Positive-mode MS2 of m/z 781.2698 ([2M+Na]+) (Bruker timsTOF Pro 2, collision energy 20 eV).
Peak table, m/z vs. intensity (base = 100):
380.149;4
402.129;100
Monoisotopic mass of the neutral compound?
379.1395
Give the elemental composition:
C20H20F3NO3
